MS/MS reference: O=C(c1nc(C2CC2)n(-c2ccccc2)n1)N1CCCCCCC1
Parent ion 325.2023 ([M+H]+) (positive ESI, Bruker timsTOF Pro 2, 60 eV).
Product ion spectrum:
212.083=36 145.040=6 143.073=3 117.045=100 90.035=23 89.039=13 77.039=30
CCS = 182.6
